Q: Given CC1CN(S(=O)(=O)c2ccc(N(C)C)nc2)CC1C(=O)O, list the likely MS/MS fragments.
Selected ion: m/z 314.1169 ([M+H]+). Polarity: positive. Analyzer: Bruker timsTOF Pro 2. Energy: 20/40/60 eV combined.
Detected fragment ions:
30-100%: 314.118 [C13H20N3O4S+]
5-30%: 94.066 [C6H8N+]; 107.062 [C6H7N2+]; 121.077 [C7H9N2+]; 122.085 [C7H10N2+]; 137.072; 139.087; 187.055 [C7H11N2O2S+]
